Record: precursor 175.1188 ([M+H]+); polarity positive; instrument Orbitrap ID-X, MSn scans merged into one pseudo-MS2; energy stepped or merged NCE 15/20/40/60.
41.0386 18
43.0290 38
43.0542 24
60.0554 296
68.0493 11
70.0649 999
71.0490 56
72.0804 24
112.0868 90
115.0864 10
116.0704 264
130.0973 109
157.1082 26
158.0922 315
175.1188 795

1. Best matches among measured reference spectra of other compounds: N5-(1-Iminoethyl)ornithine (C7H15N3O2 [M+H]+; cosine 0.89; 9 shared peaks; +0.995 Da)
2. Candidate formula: C6H14N4O2
3. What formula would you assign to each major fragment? 158.0922 C6H12N3O2+; 70.0649 C4H8N+; 60.0554 CH6N3+
4. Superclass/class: Carboxylic acids and derivatives / Amino acids, peptides, and analogues
5. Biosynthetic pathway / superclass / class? Amino acids and Peptides; Small peptides
6. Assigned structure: NC(N)=NCCCC(N)C(=O)O
7. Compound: Arginine
8. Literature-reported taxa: Caenorhabditis elegans, Streptomyces clavuligerus and 22 more
